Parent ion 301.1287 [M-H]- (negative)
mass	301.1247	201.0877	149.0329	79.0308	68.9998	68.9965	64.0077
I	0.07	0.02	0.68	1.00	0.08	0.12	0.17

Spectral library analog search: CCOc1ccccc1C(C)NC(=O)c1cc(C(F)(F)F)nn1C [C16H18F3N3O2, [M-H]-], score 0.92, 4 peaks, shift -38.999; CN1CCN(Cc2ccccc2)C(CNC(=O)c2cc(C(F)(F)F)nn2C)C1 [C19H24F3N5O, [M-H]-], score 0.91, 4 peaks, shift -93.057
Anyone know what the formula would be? C13H17F3N4O
Write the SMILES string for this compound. Cn1nc(C(F)(F)F)cc1CNC(=O)C1CC(N)C2CC12
Instrument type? Bruker timsTOF Pro 2
Energy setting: 40 eV
CCS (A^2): 168.4
